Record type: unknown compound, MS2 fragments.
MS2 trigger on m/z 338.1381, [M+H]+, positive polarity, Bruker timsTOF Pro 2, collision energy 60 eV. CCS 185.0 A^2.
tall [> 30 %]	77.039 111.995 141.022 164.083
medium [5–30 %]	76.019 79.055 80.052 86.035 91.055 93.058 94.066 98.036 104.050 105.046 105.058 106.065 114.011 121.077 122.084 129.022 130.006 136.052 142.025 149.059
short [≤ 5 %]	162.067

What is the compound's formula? C15H20ClN5O2. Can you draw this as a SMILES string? CCn1c(C2CC(O)C(CNc3ccc(Cl)cn3)C2)n[nH]c1=O.
